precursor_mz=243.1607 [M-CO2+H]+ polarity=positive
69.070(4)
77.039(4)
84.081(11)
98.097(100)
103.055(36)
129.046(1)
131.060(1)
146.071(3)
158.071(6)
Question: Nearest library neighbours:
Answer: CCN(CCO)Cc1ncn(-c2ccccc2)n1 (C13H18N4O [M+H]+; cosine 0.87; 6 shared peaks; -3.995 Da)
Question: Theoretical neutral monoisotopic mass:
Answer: 286.1430
Question: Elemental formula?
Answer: C15H18N4O2
Question: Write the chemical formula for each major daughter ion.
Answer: 158.071 C9H8N3+; 146.071 C8H8N3+; 98.097 C6H12N+; 84.081 C5H10N+; 77.039 C6H5+; 69.070 C5H9+
Question: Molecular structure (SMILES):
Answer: CC1(C(=O)O)CCCN1Cc1ncn(-c2ccccc2)n1
Question: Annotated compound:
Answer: 2-methyl-1-[(1-phenyl-1H-1,2,4-triazol-3-yl)methyl]pyrrolidine-2-carboxylic acid
Question: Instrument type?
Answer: Bruker timsTOF Pro 2
Question: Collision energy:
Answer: 40 eV
Question: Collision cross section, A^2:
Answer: 159.5
